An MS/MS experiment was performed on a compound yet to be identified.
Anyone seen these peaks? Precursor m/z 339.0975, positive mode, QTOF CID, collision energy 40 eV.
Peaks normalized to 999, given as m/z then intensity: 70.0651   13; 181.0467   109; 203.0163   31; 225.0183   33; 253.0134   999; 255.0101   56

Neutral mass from [M+H]+: 339.0975 - 1.0073 = 338.0902 Da.
Elemental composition C16H16F2N2O2S (+0.5 ppm, RDBE 9), picked from 97 formulas within 10 ppm.
Which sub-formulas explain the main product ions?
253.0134 C12H7F2O2S+, loss of C4H10N2
225.0183 C11H7F2OS+, loss of C5H10N2O
203.0163 C11H7O2S+, loss of C5H10F2N2
Substructure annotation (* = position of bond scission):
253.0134 *C(=O)c1ccc(-c2ccc(OC(F)F)cc2)s1
225.0183 *c1ccc(-c2ccc(OC(F)F)cc2)s1
203.0163 *Oc1ccc(-c2ccc(C(*)=O)s2)cc1
ID: O=C(NC1CCNC1)c1ccc(-c2ccc(OC(F)F)cc2)s1  FORMULA: C16H16F2N2O2S
Stereochemistry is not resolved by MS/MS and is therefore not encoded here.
